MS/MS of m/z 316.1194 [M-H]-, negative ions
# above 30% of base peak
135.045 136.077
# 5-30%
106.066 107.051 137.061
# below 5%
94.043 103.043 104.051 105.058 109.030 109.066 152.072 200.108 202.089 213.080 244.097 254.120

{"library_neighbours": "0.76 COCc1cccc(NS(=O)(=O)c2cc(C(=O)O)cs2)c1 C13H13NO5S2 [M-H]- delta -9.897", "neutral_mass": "317.1263", "candidate_formulas": "C17H19NO5 (+1.1 ppm), C10H16F5N5O (-2.6 ppm), C12H25F2NO2S2 (-8.8 ppm); 45 CHNOPSFCl formulas within 10 ppm", "formula": "C17H19NO5", "precursor_ion": "C17H18NO5-", "fragments": "136.077 C8H10NO-, 135.045 C8H7O2-, 106.066 C7H8N-", "smiles": "CCc1oc(C(=O)Nc2cc(COC)cc(C(=O)O)c2)cc1C", "instrument": "Bruker timsTOF Pro 2", "collision_energy": "40 eV", "ccs": "192.1"}
